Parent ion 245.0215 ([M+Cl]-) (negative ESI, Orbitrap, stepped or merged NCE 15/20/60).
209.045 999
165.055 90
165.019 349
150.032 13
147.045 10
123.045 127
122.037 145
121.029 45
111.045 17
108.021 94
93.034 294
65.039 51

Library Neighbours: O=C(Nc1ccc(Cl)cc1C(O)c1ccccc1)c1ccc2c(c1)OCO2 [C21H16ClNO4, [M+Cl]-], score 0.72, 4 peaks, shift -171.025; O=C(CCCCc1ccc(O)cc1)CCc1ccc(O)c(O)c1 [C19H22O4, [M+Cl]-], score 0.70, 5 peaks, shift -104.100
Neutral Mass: 210.0528
Candidate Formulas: C5H11ClN4O3 (+0.6 ppm), C11H11FOS (+3.0 ppm), C10H10O5 (-3.4 ppm), C6H6F4N4 (-3.6 ppm); 5 CHNOPSFCl formulas within 5 ppm
Formula: C10H10O5
Precursor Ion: C10H10ClO5-
Fragments: 209.045 C10H9O5-, 165.055 C9H9O3-, 165.019 C8H5O4-, 123.045 C7H7O2-, 122.037 C7H6O2-, 108.021 C6H4O2-, 93.034 C6H5O-, 65.039 C5H5-
Neutral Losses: ClH (hydrogen chloride) to 209.045
Class: Benzenoids > Benzene and substituted derivatives > Benzoic acids and derivatives
Groups: lactone; phenol; alcohol; benzene ring
Smiles: CC1OC(=O)c2c(O)ccc(O)c2C1O
Reported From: Paraconiothyrium sporulosum
